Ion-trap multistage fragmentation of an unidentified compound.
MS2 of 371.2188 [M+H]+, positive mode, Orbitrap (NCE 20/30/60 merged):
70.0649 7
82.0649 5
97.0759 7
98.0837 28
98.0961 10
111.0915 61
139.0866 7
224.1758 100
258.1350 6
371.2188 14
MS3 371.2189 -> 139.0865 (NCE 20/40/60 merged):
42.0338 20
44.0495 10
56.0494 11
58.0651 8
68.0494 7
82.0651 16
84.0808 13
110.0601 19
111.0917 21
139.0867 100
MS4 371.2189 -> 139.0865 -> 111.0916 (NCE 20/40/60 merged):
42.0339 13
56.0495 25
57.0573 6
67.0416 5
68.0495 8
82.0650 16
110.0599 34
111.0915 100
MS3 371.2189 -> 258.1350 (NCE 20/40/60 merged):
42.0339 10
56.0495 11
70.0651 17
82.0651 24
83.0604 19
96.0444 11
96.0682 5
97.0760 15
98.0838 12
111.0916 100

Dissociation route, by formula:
C19H27N6O2+ -(C12H16N4O)-> C7H11N2O+ -(CO)-> C6H11N2+
C19H27N6O2+ -(C6H11NO)-> C13H16N5O+
MolecularFormula:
C19H26N6O2
2D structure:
N1(CC(=O)N2CCCCC2)CCN(Cc2nc(-c3ccccn3)no2)CC1
